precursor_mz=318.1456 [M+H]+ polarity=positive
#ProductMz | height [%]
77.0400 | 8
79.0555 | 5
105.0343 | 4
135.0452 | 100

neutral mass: 317.1376
formula: C16H19N3O4
smiles: Cc1nnc(C2CN(Cc3cccc4c3OCO4)CC(C)O2)o1
instrument: Bruker timsTOF Pro 2
collision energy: 40 eV
ccs: 177.3
